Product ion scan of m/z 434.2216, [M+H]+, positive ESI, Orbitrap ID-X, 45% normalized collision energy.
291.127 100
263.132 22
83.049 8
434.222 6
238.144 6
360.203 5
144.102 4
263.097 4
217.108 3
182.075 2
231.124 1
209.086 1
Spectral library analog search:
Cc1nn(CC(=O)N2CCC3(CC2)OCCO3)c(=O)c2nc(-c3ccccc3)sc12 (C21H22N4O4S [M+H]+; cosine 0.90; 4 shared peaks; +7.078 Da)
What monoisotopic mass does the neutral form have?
433.2148
Formulas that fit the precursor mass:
C20H33ClFN3O4 (-0.1 ppm), C21H31N5O3S (-1.0 ppm), C15H37Cl2N7OS (-3.3 ppm), C17H33ClN7O2P (+4.9 ppm); 59 CHNOPSFCl formulas within 5 ppm
Which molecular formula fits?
C21H31N5O3S
Note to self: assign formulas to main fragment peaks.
291.127 C14H19N4OS+; 263.132 C13H19N4S+; 83.049 C5H7O+
What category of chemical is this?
Azaspirodecane derivatives
Canonical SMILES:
C12(CCN(C(=O)C3CCN(c4cnc(N5CCSCC5)nc4)CC3)CC1)OCCO2
Q: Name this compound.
8-{1-[2-(THIOMORPHOLIN-4-YL)PYRIMIDIN-5-YL]PIPERIDINE-4-CARBONYL}-1,4-DIOXA-8-AZASPIRO[4.5]DECANE
